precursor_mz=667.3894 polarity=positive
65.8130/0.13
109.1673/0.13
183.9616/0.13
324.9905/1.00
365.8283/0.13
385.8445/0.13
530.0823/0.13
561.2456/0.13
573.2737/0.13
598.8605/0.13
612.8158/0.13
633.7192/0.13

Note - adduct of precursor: [2M+Na]+. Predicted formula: C16H26N4O3. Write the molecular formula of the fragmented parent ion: C32H52N8NaO6+. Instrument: Bruker timsTOF Pro 2. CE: 60 eV. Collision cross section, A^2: 233.4.
